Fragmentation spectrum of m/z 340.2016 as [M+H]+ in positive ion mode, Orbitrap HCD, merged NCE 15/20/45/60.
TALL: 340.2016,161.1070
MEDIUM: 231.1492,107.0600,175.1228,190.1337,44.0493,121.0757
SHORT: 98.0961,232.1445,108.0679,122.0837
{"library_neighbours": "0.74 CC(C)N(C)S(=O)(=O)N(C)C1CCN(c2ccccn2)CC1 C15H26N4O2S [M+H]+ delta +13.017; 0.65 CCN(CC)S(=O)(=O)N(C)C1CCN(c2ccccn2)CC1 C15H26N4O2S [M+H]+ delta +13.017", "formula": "C20H25N3O2", "fragments": "231.1492 C14H19N2O+; 190.1337 C11H16N3+; 175.1228 C11H15N2+; 161.1070 C10H13N2+; 121.0757 C7H9N2+; 107.0600 C6H7N2+; 98.0961 C6H12N+; 44.0493 C2H6N+", "smiles": "Cc1ccccc1OCC(=O)NCC1CCN(c2ccncc2)CC1"}
